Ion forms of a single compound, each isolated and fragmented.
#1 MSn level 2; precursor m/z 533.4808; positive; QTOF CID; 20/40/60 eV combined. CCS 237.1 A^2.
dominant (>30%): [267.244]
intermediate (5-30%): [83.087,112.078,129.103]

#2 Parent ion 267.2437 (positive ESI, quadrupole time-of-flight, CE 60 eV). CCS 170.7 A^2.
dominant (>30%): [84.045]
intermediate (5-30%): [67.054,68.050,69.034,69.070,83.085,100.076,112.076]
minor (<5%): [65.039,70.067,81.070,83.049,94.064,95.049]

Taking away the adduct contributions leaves 266.2368 from 533.4808 as [2M+H]+; 266.2364 from 267.2437 as [M+H]+.
Q: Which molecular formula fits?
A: C16H30N2O
Q: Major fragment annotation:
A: from the [M+H]+ precursor, 112.076 C6H10NO+, 84.045 C4H6NO+, 83.085 C6H11+, 69.070 C5H9+, 68.050 C4H6N+
Q: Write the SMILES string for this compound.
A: CC1(C)CC(NCCC2CCC(=O)N2)CC(C)(C)C1
Q: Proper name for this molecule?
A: 5-{2-[(3,3,5,5-tetramethylcyclohexyl)amino]ethyl}pyrrolidin-2-one
